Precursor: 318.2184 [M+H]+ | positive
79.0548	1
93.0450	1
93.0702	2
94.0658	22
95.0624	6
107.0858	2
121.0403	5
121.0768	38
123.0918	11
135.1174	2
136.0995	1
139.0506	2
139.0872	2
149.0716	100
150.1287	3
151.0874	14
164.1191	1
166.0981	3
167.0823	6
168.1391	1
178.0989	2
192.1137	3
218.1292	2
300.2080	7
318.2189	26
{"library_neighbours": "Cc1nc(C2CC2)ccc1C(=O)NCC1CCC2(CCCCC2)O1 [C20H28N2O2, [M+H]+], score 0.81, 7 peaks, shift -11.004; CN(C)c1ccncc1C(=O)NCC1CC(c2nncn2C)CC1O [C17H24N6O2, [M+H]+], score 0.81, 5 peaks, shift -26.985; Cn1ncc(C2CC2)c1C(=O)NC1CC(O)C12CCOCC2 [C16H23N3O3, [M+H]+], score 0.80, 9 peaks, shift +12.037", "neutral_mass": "317.2103", "candidate_formulas": "C18H27N3O2 (+2.5 ppm), C13H27F4N3O (+6.6 ppm), C15H31N3O2S (-8.1 ppm), C13H25F2N7 (-8.9 ppm), C15H28F5N (-9.7 ppm); 12 CHNOPSFCl formulas within 10 ppm", "formula": "C18H27N3O2", "smiles": "CCNc1cc(C(=O)N2CCCC2C2CCCCC2O)ccn1", "instrument": "Bruker timsTOF Pro 2", "collision_energy": "40 eV", "ccs": "183.1"}
